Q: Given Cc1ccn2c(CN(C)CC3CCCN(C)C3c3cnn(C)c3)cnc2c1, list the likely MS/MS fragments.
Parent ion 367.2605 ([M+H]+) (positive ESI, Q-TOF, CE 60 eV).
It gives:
LESS ABUNDANT (5-30%): 92.0500 / 116.0502 / 133.0767 / 146.0737 | ABUNDANT (30-100%): 145.0768
CCS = 184.8
